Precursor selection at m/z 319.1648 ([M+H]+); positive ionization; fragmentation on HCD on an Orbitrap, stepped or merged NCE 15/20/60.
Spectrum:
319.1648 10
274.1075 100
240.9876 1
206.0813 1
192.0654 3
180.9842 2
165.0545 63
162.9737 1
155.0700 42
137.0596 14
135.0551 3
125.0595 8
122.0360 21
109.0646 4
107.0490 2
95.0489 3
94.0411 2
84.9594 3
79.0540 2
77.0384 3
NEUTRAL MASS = 318.1580
NEUTRAL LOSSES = C2H7N (dimethylamine or ethylamine) to 274.1075
DIAGNOSTIC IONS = 77.0384 = phenyl
FORMULA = C17H22N2O4
RDBE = 8
GROUPS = amide; methoxy; tertiary amine; benzene ring; furan
SMILES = COc1cc(OC)cc(C(=O)NCC(c2ccco2)N(C)C)c1
